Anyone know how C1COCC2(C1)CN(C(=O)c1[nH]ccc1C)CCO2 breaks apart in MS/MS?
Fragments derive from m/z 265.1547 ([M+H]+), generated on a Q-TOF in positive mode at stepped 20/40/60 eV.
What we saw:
74.061 51
77.039 27
79.055 45
80.050 125
94.066 29
96.081 26
97.065 437
108.045 999
114.092 137
140.108 49
152.071 27
158.118 588
181.098 49
184.097 189
265.155 455
Collision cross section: 156.2
